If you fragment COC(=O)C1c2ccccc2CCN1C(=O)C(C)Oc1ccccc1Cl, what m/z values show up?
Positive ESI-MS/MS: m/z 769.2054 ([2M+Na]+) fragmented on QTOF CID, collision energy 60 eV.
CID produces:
132.082   0.30 "C9H10N+", 155.026   0.16 "C8H8ClO+", 197.058   0.27, 210.087   0.11 "C12H13NNaO+", 210.091   0.06, 212.069   1.00, 218.119   0.06 "C13H16NO2+"
CCS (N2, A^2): 268.5
